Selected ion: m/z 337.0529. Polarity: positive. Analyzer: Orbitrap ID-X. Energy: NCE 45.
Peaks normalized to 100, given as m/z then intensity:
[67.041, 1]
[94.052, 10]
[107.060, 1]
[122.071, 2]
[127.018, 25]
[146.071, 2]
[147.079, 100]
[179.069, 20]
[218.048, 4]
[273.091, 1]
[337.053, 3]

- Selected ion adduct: [M+H]+
- Best-fit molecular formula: C14H13ClN4O2S
- Which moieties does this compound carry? aniline nitrogen; sulfonamide; benzene ring; pyridine; aryl chloride
- Top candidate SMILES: c1cc(NS(=O)(=O)c2ccc3nnc(CC)n3c2)ccc1Cl
